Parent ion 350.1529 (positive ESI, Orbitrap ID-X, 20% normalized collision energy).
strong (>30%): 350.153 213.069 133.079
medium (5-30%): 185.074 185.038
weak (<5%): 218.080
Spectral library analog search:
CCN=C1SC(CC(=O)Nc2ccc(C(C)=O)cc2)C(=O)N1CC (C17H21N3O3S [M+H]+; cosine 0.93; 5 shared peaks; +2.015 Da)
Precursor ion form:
[M+H]+
Which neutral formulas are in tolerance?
C16H25ClFNO4 (0.0 ppm), C17H23N3O3S (-1.1 ppm), C18H24NO4P (+3.8 ppm); 31 CHNOPSFCl formulas within 5 ppm
Molecular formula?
C17H23N3O3S
Which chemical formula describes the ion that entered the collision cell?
C17H24N3O3S+
What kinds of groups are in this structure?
amide, lactam, thioether, benzene ring
Structure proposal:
CCN=C1SC(C(=O)Nc2cccc(OCC)c2)CC(=O)N1CC
